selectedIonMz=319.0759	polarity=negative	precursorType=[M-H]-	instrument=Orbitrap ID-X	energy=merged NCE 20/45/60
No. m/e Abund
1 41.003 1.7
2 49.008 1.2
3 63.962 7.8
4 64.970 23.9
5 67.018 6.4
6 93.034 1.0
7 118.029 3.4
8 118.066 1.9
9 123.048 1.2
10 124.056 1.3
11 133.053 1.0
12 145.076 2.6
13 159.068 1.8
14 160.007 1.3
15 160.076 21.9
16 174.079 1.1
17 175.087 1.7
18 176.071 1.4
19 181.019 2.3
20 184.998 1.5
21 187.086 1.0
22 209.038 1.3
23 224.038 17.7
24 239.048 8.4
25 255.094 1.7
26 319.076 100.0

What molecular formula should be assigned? C15H16N2O4S. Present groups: amide, sulfonamide, benzene ring, furan. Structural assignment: CC(=O)N1CCc2cc(S(=O)(=O)NCc3ccco3)ccc21. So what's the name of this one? 1-acetyl-N-(2-furylmethyl)-5-indolinesulfonamide.
